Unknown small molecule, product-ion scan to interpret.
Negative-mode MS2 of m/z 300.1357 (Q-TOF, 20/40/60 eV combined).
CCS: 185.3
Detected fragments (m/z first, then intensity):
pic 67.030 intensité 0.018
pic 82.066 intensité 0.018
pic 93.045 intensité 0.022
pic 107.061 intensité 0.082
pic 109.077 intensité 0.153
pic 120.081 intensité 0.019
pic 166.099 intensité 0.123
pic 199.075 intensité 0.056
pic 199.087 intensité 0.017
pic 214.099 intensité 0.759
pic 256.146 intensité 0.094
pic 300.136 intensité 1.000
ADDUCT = [M-H]-
FORMULA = C16H19N3O3
SMILES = CC(C)n1ccc(C(=O)N(C)Cc2ccc(C(=O)O)cc2)n1
NAME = 4-({N-methyl-1-[1-(propan-2-yl)-1H-pyrazol-3-yl]formamido}methyl)benzoic acid
